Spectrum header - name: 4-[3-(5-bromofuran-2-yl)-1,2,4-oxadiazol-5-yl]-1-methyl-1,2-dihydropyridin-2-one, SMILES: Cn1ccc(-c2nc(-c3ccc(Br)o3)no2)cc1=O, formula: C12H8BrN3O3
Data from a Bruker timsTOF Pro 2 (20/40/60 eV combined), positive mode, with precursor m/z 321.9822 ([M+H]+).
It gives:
  109.052,"999"
  136.040,"427"
  80.050,"132"
  108.045,"92"
  163.051,"68"
  321.983,"36"
  81.057,"25"
CCS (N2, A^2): 167.5
